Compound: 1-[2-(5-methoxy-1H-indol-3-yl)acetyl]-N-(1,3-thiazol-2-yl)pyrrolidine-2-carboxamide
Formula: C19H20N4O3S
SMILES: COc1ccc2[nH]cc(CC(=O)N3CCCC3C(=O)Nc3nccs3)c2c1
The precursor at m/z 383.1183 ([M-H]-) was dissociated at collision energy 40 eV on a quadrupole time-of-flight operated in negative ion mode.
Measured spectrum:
99.002	4	C3H3N2S-
138.068	8
162.067	6
169.045	2	C7H9N2OS-
196.056	100	C8H10N3OS-
268.084	3
